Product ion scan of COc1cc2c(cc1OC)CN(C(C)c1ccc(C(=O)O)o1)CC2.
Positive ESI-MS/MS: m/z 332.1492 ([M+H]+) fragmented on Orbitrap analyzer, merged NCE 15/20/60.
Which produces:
332.1493: 11, 194.1177: 100, 165.0909: 11, 139.0389: 79, 95.0489: 16, 93.0332: 62, 67.0540: 11, 65.0383: 13
